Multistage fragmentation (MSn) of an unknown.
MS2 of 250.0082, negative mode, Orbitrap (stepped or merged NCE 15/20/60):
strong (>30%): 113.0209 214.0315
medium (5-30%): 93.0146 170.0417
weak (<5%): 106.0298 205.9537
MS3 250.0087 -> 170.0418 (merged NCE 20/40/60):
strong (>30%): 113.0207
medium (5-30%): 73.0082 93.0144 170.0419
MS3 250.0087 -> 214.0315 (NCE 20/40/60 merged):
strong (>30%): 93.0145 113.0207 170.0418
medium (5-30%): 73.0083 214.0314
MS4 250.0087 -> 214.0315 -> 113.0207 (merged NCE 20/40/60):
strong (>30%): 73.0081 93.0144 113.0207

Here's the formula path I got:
C9H7ClF2NO3- -(CHClO2)-> C8H6F2NO-
C9H7ClF2NO3- -(ClH)-> C9H6F2NO3- -(C3H3NO3)-> C6H3F2-
adduct	[M+Cl]-
formula	C9H7F2NO3
smiles	O=C(O)CNC(=O)c1ccc(F)c(F)c1
